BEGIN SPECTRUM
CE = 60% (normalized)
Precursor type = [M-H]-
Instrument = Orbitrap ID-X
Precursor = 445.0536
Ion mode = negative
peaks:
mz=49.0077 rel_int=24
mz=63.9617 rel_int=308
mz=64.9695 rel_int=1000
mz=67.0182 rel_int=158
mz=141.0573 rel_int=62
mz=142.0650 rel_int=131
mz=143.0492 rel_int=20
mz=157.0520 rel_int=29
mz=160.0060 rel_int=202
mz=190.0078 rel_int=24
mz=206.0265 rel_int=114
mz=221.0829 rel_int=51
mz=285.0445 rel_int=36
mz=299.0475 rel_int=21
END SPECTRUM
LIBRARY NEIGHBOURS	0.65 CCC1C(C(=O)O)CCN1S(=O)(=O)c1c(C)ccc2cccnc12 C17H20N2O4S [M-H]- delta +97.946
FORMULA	C20H18N2O6S2
SMILES	O=S(=O)(NCc1ccco1)c1cccc2c(S(=O)(=O)NCc3ccco3)cccc12
